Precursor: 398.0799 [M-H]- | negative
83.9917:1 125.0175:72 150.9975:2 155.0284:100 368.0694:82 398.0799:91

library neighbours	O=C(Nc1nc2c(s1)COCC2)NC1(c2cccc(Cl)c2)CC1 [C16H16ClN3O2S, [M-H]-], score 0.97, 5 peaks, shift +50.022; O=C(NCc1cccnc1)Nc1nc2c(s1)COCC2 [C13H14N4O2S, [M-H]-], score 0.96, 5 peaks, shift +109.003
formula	C17H16F3N3O3S
fragments	368.0694 C16H13F3N3O2S-, 155.0284 C6H7N2OS-, 125.0175 C5H5N2S-
neutral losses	CH2O (formaldehyde) to 368.0694
smiles	c1(NC(=O)NC2(c3cccc(OC(F)(F)F)c3)CC2)nc2c(s1)COCC2
instrument	Bruker timsTOF Pro 2
collision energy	20 eV
ccs	195.7
